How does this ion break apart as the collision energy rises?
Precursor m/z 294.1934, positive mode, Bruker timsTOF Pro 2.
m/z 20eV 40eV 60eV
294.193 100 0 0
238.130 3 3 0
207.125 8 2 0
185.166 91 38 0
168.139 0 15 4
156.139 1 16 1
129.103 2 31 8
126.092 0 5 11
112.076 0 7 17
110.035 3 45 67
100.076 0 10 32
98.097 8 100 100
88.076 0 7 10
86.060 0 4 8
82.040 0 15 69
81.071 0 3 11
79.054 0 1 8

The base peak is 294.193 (C14H24N5O2+) when the collision energy is low and 98.097 (C6H12N+) when it is high.
{"adduct": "[M+H]+", "fragments": "185.166 C10H21N2O+, 168.139 C10H18NO+, 156.139 C9H18NO+, 129.103 C6H13N2O+, 126.092 C7H12NO+, 112.076 C6H10NO+, 110.035 C4H4N3O+, 100.076 C5H10NO+", "formula": "C14H23N5O2", "smiles": "CCC1CN(C(=O)Cc2nc[nH]n2)CC1N1CCOCC1"}
